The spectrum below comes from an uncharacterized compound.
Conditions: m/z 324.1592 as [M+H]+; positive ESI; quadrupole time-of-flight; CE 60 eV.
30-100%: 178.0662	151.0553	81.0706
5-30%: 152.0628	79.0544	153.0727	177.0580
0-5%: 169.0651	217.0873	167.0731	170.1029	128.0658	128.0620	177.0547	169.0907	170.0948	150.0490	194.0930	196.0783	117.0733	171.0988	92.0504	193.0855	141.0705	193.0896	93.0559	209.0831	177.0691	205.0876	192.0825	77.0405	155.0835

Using [M+H]+, the arithmetic 324.1592 - 1.0073 gives 323.1519 Da for M.
Taking C20H21NO3 from the 33 candidates at 10 ppm (-0.7 ppm error, RDBE 11).
Diagnostic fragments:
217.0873 C13H13O3+, loss of C7H9N
178.0662 C13H8N+, loss of C7H14O3
177.0580 C13H7N+, loss of C7H15O3
169.0651 C12H9O+, loss of C8H13NO2
153.0727 C12H9+, loss of C8H13NO3
152.0628 C12H8+, loss of C8H14NO3
151.0553 C12H7+, loss of C8H15NO3
81.0706 C6H9+, loss of C14H13NO3
79.0544 C6H7+, loss of C14H15NO3
Substructure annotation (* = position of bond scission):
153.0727 *c1ccccc1-c1ccccc1
152.0628 *c1ccccc1-c1ccccc1
151.0553 *c1ccccc1-c1ccccc1
81.0706 *C1CCCCC1*
The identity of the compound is O=C(O)C1CCCCC1C(=O)Nc1ccccc1-c1ccccc1, formula C20H21NO3.
